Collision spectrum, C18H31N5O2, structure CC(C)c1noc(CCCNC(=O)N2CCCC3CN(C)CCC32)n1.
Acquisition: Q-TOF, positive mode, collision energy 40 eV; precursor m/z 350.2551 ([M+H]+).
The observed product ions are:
S (> 30 %):
181.1343; 155.1549
M (5–30 %):
196.1087; 163.1235; 151.1237; 136.1123; 127.0869; 124.1128; 124.0759; 110.0968; 98.0602; 70.0652
